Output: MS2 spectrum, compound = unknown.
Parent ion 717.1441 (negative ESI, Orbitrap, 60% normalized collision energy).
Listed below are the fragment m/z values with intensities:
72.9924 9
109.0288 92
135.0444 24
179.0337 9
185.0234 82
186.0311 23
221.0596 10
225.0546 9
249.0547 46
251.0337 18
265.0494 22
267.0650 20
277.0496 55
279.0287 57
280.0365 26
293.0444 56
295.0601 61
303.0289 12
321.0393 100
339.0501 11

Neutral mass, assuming [M-H]-: 717.1441 + 1.0073 = 718.1514 Da.
Formula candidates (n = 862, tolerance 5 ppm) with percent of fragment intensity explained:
C42H19FN8O4 +0.1 ppm, 100%
C37H32Cl2F4O6 +0.2 ppm, 100%
C36H30O16 -2.8 ppm, 100%
Result: C36H30O16 (-2.8 ppm, RDBE 22). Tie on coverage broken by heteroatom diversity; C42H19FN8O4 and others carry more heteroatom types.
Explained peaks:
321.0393 C18H9O6-, loss of C18H20O10
295.0601 C17H11O5-, loss of C19H18O11
293.0444 C17H9O5-, loss of C19H20O11
277.0496 C17H9O4-, loss of C19H20O12
249.0547 C16H9O3-, loss of C20H20O13
185.0234 C11H5O3-, loss of C25H24O13
109.0288 C6H5O2-, loss of C30H24O14
Cleaved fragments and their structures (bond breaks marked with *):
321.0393 *C(=O)C=Cc1ccc(O)c(O)c1C(=Cc1ccc(O)c(O)c1)C(*)=O
Which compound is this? Salvianolic acid E, C36H30O16, SMILES c1(CC(OC(=O)C=Cc2ccc(O)c(O)c2C(=Cc2ccc(O)c(O)c2)C(=O)OC(Cc2ccc(O)c(O)c2)C(=O)O)C(=O)O)ccc(O)c(O)c1.
What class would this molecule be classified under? Phenylpropanoids and polyketides / Stilbenes
